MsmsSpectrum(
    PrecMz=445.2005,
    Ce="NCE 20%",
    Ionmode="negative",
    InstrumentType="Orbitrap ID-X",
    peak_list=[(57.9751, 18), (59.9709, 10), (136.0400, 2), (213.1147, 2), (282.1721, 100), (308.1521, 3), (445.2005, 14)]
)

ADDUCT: [M-H]-
FORMULA: C24H26N6O3
FRAGMENTS: 308.1521 C17H18N5O-; 282.1721 C16H20N5-
GROUPS: aniline nitrogen, urea, benzene ring, piperazine, pyrimidine
SMILES: Cc1ccc(Nc2nc(C)cc(N3CCN(C(=O)Nc4ccc5c(c4)OCO5)CC3)n2)cc1
NAME: N-(2H-1,3-BENZODIOXOL-5-YL)-4-{6-METHYL-2-[(4-METHYLPHENYL)AMINO]PYRIMIDIN-4-YL}PIPERAZINE-1-CARBOXAMIDE
